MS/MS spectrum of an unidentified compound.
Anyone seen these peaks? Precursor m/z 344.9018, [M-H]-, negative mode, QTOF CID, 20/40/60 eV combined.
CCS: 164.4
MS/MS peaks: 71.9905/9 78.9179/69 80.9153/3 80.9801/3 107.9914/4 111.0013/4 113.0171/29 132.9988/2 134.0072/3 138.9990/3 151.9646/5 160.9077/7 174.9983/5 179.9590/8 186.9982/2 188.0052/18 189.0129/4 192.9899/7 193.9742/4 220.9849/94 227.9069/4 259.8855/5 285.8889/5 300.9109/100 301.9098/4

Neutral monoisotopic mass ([M-H]-): 344.9018 + 1.0073 = 345.9091 Da
The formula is C10H7BrN2O3S2 (+2.7 ppm, RDBE 8).
Assign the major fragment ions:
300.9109 C9H6BrN2OS2-, loss of carbon dioxide (CO2)
220.9849 C9H5N2OS2-, loss of CHBrO2
192.9899 C8H5N2S2-, loss of C2HBrO3
160.9077 C4H2BrS-, loss of C6H4N2O3S
113.0171 C4H5N2S-, loss of C6HBrO3S
107.9914 C5H2NS-, loss of C5H4BrNO3S
78.9179 Br-, loss of C10H6N2O3S2; bromide
Taken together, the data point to O=C(O)c1csc(CNC(=O)c2ccc(Br)s2)n1 (C10H7BrN2O3S2).
